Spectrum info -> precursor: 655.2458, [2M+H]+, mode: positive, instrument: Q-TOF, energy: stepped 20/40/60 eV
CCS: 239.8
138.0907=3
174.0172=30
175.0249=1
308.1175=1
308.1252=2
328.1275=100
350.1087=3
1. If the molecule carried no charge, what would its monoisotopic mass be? 327.1195
2. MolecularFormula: C15H16F3N3O2
3. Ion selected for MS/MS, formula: C30H33F6N6O4+
4. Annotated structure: CN1CC2C(CCCN2C(=O)c2cccnc2C(F)(F)F)C1=O
